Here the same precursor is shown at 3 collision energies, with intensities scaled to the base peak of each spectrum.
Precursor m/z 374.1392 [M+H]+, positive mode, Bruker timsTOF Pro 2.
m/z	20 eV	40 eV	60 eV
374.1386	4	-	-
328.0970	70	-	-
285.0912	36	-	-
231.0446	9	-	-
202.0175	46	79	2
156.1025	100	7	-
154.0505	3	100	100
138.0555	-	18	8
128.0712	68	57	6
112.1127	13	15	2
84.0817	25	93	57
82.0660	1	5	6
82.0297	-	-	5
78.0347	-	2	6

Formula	C15H23N3O6S
Smiles	CCOC(=O)N1CCC(NS(=O)(=O)c2cc(C(=O)OC)n(C)c2)CC1
